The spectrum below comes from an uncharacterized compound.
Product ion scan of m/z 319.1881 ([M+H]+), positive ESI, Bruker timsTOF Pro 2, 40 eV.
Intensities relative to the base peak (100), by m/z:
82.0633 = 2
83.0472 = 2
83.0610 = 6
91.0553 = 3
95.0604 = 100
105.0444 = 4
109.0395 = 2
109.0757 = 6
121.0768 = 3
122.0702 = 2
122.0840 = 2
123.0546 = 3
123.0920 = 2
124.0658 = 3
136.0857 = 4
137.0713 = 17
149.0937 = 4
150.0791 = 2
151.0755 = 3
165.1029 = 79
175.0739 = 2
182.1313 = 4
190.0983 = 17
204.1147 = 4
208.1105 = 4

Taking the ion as [M+H]+, the neutral mass is 319.1881 - 1.0073 = 318.1808 Da.
Formula: C15H22N6O2, +1.3 ppm, RDBE 8 (one of 24 candidates at 10 ppm).
Here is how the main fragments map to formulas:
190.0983 C10H12N3O+, loss of C5H11N3O
165.1029 C9H13N2O+, loss of C6H10N4O
137.0713 C7H9N2O+, loss of C8H14N4O
136.0857 C7H10N3+, loss of C8H13N3O2
109.0757 C6H9N2+, loss of C9H14N4O2
95.0604 C5H7N2+, loss of C10H16N4O2
83.0610 C4H7N2+, loss of C11H16N4O2
Each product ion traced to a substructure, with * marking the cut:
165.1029 *C1CCCOC1c1cnn(C)c1
137.0713 *CCOC(*)c1cnn(C)c1
95.0604 *Cc1c[nH]nc1C
Spectrum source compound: Cc1n[nH]cc1CNC(=O)NC1CCCOC1c1cnn(C)c1, C15H22N6O2.
